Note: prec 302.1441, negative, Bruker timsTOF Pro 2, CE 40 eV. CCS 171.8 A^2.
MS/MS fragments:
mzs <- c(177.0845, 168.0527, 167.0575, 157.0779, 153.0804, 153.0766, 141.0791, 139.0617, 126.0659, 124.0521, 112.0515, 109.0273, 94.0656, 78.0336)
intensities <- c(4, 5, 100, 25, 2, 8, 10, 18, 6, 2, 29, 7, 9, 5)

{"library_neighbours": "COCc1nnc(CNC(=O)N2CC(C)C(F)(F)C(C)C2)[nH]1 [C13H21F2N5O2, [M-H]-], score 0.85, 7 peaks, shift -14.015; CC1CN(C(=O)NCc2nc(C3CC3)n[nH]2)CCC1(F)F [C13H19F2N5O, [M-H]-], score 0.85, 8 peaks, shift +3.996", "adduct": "[M-H]-", "neutral_mass": "303.1507", "formula": "C12H19F2N5O2", "precursor_ion": "C12H18F2N5O2-", "fragments": "167.0575 C6H7N4O2-, 157.0779 C7H10FN2O-, 139.0617 C5H7N4O-, 112.0515 C4H6N3O-, 94.0656 C6H8N-", "rdbe": "5", "smiles": "COCc1nnc(CNC(=O)N2CCC(F)(F)C(C)C2)[nH]1"}
